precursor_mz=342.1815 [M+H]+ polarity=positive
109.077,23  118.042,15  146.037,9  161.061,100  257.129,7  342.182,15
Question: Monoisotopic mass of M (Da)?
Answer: 341.1739
Question: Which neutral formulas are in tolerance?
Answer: C19H23N3O3 (+0.8 ppm), C12H29ClN5O2P (-1.5 ppm), C18H28ClNO3 (-4.5 ppm), C9H21F6N7 (-6.0 ppm); 42 CHNOPSFCl formulas within 10 ppm
Question: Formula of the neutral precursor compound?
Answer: C19H23N3O3
Question: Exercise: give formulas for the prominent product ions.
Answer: 161.061 C10H9O2+; 109.077 C6H9N2+
Question: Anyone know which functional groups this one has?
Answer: methoxy; secondary amine; benzene ring; furan; pyrazole
Question: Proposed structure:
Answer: COc1ccc2oc(CNC3CCOC3c3cnn(C)c3C)cc2c1
Question: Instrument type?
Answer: Bruker timsTOF Pro 2
Question: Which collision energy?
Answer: stepped 20/40/60 eV
Question: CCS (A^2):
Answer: 185.1
